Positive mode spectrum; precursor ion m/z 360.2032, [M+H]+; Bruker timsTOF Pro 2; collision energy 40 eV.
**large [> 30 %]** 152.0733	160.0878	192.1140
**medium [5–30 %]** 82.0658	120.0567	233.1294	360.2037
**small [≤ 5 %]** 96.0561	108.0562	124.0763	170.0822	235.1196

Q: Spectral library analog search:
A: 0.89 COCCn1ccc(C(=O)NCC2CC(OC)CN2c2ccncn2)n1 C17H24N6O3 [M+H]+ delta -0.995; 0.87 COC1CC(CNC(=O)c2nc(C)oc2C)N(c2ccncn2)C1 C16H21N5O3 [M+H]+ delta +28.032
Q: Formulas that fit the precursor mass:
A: C18H25N5O3 (+0.5 ppm), C11H30FN7OS2 (+6.1 ppm), C16H24F3N5O (+7.3 ppm), C14H29N7S2 (+9.3 ppm); 39 CHNOPSFCl formulas within 10 ppm
Q: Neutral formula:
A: C18H25N5O3
Q: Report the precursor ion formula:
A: C18H26N5O3+
Q: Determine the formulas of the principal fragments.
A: 192.1140 C10H14N3O+, 160.0878 C9H10N3+, 152.0733 C8H10NO2+, 120.0567 C6H6N3+, 82.0658 C5H8N+
Q: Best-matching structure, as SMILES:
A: COC1CC(CNC(=O)c2nc(C(C)C)oc2C)N(c2ccncn2)C1
